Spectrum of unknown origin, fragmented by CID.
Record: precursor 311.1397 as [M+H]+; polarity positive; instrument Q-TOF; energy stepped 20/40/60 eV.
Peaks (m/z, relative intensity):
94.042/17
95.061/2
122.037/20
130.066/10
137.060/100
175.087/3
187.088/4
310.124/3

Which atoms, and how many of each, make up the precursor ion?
C18H19N2O3+
Assign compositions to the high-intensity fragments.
187.088 C11H11N2O+; 137.060 C8H9O2+; 130.066 C9H8N+; 122.037 C7H6O2+; 94.042 C6H6O+
Proposed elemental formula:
C18H18N2O3
Structure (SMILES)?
COc1cc(CNC(=O)Cn2ccc3ccccc32)ccc1O
